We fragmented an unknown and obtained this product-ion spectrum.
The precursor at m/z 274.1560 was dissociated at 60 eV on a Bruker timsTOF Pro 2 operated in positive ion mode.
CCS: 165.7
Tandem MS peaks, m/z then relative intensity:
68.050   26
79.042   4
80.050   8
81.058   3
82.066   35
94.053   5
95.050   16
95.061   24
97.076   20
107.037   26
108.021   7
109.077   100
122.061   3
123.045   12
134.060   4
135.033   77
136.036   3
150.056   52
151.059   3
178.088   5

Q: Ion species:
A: [M+H]+
Q: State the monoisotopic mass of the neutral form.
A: 273.1477
Q: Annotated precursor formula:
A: C15H20N3O2+
Q: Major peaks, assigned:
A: 150.056 C8H8NO2+, 135.033 C7H5NO2+, 123.045 C7H7O2+, 109.077 C6H9N2+, 107.037 C6H5NO+, 97.076 C5H9N2+, 95.061 C5H7N2+, 95.050 C6H7O+
Q: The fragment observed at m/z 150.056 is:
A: C8H8NO2+
Q: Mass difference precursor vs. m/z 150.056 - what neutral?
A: C7H12N2
Q: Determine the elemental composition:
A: C15H19N3O2
Q: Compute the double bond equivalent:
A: 8
Q: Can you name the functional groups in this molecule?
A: methoxy; aniline nitrogen; benzene ring; pyrazole
Q: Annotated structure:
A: COc1ccc2c(c1)N(Cc1cn(C)nc1C)CCO2
Q: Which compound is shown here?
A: 4-[(1,3-dimethyl-1H-pyrazol-4-yl)methyl]-6-methoxy-3,4-dihydro-2H-1,4-benzoxazine
